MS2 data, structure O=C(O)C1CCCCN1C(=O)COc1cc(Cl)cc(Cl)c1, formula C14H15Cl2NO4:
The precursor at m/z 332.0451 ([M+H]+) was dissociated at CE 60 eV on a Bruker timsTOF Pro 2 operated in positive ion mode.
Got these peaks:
above 30% of base peak: 144.9611 / 110.9998 / 108.9844 / 84.0810
5-30%: 172.9666
